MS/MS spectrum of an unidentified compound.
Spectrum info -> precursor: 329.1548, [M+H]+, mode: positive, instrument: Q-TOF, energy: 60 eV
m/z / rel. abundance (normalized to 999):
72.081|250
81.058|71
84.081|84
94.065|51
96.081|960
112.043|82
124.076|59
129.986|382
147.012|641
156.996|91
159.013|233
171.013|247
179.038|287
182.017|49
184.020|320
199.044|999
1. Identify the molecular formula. C15H22ClFN4O
2. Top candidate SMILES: CCCNC(=O)CN1CCC(Nc2ncc(Cl)cc2F)CC1
